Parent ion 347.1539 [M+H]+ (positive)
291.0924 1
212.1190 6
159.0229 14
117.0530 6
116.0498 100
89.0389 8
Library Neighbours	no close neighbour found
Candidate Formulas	C17H28ClO3P (+0.5 ppm), C17H22N4O2S (+0.8 ppm), C15H27N2O3PS (-4.0 ppm), C9H27ClN8S2 (-6.5 ppm); 68 CHNOPSFCl formulas within 10 ppm
Formula	C17H22N4O2S
Smiles	Cc1nn(Cc2cccc(C#N)c2)c(C)c1S(=O)(=O)NC(C)(C)C
Instrument	Bruker timsTOF Pro 2
Collision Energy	40 eV
Ccs	186.2
